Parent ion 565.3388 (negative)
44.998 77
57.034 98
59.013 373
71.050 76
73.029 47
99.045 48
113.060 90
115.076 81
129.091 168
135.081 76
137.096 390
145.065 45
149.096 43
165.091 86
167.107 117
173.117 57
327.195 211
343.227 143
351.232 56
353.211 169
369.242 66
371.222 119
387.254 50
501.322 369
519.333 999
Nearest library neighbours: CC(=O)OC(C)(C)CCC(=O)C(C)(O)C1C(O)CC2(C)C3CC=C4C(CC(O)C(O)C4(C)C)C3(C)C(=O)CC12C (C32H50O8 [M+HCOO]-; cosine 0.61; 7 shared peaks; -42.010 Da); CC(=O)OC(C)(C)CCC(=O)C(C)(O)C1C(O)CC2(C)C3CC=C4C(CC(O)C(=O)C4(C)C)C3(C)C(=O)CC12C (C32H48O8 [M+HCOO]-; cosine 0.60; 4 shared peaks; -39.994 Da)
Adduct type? [M+HCOO]-
Which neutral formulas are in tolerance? C31H52O2S2 (-0.5 ppm), C26H53ClN4S2 (+1.1 ppm), C30H48O7 (+1.1 ppm); 51 CHNOPSFCl formulas within 5 ppm
Which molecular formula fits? C30H48O7
Which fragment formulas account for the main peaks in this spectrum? 327.195 C21H27O3-; 137.096 C9H13O-; 59.013 C2H3O2-
What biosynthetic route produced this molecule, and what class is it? Terpenoids; Triterpenoids; Cucurbitane triterpenoids
Compound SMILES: CC(C)(O)CCC(=O)C(C)(O)C1C(O)CC2(C)C3CC=C4C(CC(O)C(O)C4(C)C)C3(C)C(=O)CC12C
What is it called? Cucurbitacin IIb
Known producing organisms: Hemsleya pengxianensis, Hemsleya macrosperma, Hemsleya graciliflora and others
Which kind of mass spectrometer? Orbitrap ID-X
Energy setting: NCE 15/20/60 merged
